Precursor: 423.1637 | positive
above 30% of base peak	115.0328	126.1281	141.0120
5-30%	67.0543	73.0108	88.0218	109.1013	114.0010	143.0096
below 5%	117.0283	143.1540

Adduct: [M+H]+
Candidate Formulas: C12H32Cl2N8S2 (-1.0 ppm), C18H26N6O2S2 (+1.3 ppm), C14H31O12P (+2.6 ppm), C15H30ClF3N4S2 (+2.8 ppm), C22H30O4S2 (-5.0 ppm); 192 CHNOPSFCl formulas within 10 ppm
Formula: C18H26N6O2S2
Smiles: c1sc(NC(=O)NCC2CCCC(CNC(=O)Nc3nc(C)cs3)C2)nc1C
Instrument: Bruker timsTOF Pro 2
Collision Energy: 60 eV
Ccs: 202.2
